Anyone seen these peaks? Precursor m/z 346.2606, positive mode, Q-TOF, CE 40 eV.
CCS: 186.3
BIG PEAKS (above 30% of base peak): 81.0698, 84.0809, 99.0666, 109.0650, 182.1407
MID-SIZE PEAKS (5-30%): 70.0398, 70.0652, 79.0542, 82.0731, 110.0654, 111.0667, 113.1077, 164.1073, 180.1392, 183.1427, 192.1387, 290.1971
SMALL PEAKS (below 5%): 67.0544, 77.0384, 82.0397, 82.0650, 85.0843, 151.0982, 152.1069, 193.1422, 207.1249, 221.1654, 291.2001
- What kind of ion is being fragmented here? [M+H]+
- Which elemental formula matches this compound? C19H31N5O
- Structurally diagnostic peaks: 84.0809 = tetrahydropyridinium (piperidine type)
- Structure, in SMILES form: CC(C)(C)n1ncnc1CNC1CCN(C(=O)C2CC23CCC3)CC1
